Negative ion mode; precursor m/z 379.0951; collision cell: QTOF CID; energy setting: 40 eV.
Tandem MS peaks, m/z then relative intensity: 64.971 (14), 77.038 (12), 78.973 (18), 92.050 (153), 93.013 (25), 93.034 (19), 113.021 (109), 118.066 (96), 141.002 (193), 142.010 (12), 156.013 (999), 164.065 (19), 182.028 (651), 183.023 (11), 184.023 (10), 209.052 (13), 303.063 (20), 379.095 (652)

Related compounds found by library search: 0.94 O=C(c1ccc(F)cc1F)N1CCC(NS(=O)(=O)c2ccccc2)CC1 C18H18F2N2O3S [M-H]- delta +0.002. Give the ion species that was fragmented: [M+HCOO]-. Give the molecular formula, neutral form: C16H18N2O4S. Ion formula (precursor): C17H19N2O6S-. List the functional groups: amide, methoxy, aniline nitrogen, sulfonamide, benzene ring. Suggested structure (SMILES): c1(OC)cc(C(=O)Nc2ccc(NS(C)(=O)=O)cc2)ccc1C.
